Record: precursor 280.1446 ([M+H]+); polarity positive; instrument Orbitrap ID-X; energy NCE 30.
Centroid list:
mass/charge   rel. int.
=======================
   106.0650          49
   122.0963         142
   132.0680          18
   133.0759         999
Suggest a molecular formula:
C17H17N3O
Canonical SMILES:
CCc1ccc(NC(=O)Nc2c[nH]c3ccccc23)cc1
